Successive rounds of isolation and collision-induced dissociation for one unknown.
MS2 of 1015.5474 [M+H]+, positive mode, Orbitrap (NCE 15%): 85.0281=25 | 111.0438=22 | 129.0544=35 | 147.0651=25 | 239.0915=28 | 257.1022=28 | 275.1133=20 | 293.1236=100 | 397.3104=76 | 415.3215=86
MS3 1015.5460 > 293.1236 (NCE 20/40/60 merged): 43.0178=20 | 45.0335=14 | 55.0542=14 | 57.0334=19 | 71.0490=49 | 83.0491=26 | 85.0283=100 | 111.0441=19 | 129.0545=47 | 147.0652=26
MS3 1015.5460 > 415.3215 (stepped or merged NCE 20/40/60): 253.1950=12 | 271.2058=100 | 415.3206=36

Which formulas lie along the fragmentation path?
C51H83O20+ -(C39H62O12)-> C12H21O8+
C51H83O20+ -(C24H40O17)-> C27H43O3+
FORMULA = C51H82O20
CLASS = Steroids and steroid derivatives
NAME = Formosanin C
SMILES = CC1CCC2(OC1)OC1CC3C4CC=C5CC(OC6OC(CO)C(OC7OC(C)C(OC8OC(C)C(O)C(O)C8O)C(O)C7O)C(O)C6OC6OC(C)C(O)C(O)C6O)CCC5(C)C4CCC3(C)C1C2C
REPORTED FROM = Paris polyphylla, Trachycarpus wagnerianus, Trachycarpus fortunei and 2 more
